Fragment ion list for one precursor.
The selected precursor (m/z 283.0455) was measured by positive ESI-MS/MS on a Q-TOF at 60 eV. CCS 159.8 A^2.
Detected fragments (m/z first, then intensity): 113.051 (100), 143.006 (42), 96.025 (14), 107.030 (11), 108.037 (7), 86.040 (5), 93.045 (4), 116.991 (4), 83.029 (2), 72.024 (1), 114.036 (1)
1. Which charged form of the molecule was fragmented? [M+H]+
2. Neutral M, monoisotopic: 282.0371
3. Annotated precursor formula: C13H10ClF2N2O+
4. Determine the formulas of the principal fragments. 143.006 C7H5ClF+; 113.051 C5H6FN2+; 108.037 C7H5F+; 107.030 C7H4F+; 96.025 C5H3FN+; 93.045 C5H5N2+
5. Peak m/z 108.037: C7H5F+
6. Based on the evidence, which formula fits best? C13H9ClF2N2O
7. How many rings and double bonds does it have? 9
8. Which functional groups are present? amide, benzene ring, pyridine, aryl fluoride, aryl chloride
9. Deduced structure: O=C(Cc1c(F)cccc1Cl)Nc1ccncc1F
